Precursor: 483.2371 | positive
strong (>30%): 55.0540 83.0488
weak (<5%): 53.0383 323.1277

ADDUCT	[M+H-H2O]+
NEUTRAL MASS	500.2410
FORMULA	C28H36O8
FRAGMENTS	83.0488 C5H7O+, 55.0540 C4H7+
CLASS	Tannins
SMILES	CC=C(C)C(=O)Oc1c(OC)c(OC)cc2c1-c1c(cc(OC)c(OC)c1OC)CC(C)(O)C(C)C2
INSTRUMENT	Orbitrap ID-X
COLLISION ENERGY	NCE 60
